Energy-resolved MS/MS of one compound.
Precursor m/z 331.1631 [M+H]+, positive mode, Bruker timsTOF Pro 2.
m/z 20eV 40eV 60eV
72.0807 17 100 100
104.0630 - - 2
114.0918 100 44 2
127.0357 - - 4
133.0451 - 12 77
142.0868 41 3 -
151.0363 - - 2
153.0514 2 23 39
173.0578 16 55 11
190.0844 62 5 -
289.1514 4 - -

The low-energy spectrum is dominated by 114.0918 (C6H12NO+), the high-energy spectrum by 72.0807 (C4H10N+).
- Annotate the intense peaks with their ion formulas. 190.0844 C9H11F3N+; 173.0578 C9H8F3+; 153.0514 C9H7F2+; 142.0868 C7H12NO2+; 133.0451 C9H6F+; 114.0918 C6H12NO+; 72.0807 C4H10N+
- Identify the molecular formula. C16H21F3N2O2
- Output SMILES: CC(=O)NC(C(=O)NCCc1ccc(C(F)(F)F)cc1)C(C)C
